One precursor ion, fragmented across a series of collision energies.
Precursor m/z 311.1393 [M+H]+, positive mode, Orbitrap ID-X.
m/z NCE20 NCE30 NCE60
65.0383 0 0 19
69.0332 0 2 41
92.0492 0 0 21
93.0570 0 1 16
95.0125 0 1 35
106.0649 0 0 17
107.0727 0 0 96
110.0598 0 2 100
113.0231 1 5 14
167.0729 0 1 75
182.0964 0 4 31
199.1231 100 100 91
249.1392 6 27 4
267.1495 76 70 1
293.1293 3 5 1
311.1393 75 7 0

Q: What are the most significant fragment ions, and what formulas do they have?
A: 267.1495 C17H19N2O+; 249.1392 C17H17N2+; 199.1231 C13H15N2+; 182.0964 C13H12N+; 167.0729 C12H9N+; 113.0231 C5H5O3+; 107.0727 C7H9N+; 106.0649 C7H8N+
Q: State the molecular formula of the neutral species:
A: C18H18N2O3
Q: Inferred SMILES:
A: c1(C)ccc(Cc2ccccn2)cc1NC(=O)C1(C(=O)O)CC1
